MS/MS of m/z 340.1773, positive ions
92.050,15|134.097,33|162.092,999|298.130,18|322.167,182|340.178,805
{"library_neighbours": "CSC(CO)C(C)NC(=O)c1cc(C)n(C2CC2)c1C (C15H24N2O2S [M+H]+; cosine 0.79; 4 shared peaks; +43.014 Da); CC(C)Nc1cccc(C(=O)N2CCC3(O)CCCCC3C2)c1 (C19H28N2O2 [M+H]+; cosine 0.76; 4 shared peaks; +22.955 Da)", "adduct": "[M+H]+", "candidate_formulas": "C10H23ClFN9O (+0.6 ppm), C18H21N5O2 (+1.5 ppm), C10H22F5N5O2 (+1.9 ppm), C10H22FN7O5 (+10.0 ppm); 34 CHNOPSFCl formulas within 10 ppm", "formula": "C18H21N5O2", "smiles": "CC(C)Nc1cccc(C(=O)NCCc2nnc(-c3ccco3)[nH]2)c1", "instrument": "Bruker timsTOF Pro 2", "collision_energy": "20 eV", "ccs": "187.9"}
